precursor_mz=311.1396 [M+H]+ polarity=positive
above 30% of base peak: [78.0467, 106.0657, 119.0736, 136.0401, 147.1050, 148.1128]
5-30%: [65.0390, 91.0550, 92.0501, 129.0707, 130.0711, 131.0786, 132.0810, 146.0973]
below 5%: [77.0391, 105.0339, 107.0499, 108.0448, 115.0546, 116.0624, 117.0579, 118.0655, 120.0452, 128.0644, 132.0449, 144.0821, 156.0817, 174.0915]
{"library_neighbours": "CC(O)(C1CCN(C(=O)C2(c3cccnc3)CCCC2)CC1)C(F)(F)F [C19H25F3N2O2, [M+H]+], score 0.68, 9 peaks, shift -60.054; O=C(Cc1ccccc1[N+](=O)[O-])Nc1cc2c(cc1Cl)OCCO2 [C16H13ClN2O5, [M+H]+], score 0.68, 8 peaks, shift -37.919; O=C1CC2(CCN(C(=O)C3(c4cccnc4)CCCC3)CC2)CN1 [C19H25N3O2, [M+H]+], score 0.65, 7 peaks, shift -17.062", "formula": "C18H18N2O3", "smiles": "O=C(Cc1ccccc1[N+](=O)[O-])Nc1cccc2c1CCCC2", "instrument": "Bruker timsTOF Pro 2", "collision_energy": "40 eV", "ccs": "172.2"}
